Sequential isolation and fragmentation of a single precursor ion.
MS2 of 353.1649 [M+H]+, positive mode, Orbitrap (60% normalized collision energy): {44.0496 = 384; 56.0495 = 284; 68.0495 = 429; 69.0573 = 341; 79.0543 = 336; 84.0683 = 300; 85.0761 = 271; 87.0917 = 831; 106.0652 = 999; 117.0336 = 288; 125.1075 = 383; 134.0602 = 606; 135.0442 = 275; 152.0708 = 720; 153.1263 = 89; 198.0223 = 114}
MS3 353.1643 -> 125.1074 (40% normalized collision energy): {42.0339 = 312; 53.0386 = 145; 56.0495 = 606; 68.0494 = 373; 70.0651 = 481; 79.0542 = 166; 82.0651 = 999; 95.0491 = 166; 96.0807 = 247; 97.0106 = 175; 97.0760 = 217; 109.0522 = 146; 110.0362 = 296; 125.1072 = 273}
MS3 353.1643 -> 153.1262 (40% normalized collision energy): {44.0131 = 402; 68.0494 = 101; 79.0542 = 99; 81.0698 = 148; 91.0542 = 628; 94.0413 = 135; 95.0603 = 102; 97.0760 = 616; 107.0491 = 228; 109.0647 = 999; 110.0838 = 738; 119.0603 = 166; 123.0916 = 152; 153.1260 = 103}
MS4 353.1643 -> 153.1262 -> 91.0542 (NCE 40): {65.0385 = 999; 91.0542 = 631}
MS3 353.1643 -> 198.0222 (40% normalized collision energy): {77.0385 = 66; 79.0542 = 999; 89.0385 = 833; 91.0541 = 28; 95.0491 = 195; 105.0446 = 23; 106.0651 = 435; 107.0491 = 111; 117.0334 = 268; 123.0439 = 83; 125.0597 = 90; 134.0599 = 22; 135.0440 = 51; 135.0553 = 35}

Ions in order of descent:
C16H25N4O3S+ -(C9H12N2O3S)-> C7H13N2+
C16H25N4O3S+ -(C8H10NO3S)-> C8H15N3+ -(CH8N3)-> C7H7+
C16H25N4O3S+ -(C8H17N3)-> C8H8NO3S+
FORMULA: C16H24N4O3S
SMILES: Cc1ccc(S(=O)(=O)N2CCC(N3CCNCC3)C2)cc1C(N)=O
